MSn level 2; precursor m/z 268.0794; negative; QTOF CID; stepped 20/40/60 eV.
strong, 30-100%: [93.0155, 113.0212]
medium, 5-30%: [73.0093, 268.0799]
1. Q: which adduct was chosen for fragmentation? [M-H]-
2. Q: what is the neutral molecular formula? C13H13F2NO3
3. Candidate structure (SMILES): CC1C(C(=O)O)CCN1C(=O)c1c(F)cccc1F
4. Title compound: 1-(2,6-difluorobenzoyl)-2-methylpyrrolidine-3-carboxylic acid
